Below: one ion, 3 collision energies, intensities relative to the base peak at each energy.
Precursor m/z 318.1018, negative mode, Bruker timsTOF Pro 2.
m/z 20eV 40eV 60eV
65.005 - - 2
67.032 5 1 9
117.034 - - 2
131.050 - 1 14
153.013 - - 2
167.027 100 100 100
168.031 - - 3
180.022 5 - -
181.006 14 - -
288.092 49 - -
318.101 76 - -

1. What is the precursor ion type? [M-H]-
2. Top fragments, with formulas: 288.092 C15H15ClN3O-; 181.006 C9H6ClO2-; 167.027 C9H8ClO-; 131.050 C9H7O-
3. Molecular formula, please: C16H18ClN3O2
4. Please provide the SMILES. O=C(NCCCn1cccn1)C1COc2ccc(Cl)cc2C1
